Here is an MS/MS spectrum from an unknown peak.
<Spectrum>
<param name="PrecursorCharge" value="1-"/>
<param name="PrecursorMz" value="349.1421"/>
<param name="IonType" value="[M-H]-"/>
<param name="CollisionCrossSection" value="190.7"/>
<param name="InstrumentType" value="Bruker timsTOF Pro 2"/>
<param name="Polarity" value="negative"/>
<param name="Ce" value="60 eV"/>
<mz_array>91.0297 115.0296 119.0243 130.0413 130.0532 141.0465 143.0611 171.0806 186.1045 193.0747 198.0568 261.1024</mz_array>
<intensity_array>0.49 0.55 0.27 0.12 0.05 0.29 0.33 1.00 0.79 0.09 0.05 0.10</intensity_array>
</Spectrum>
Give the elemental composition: C18H18N6O2
Elucidated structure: Cc1nn(C)c2nc(C3CC3)cc(C(=O)Nc3cccc(C(N)=O)n3)c12
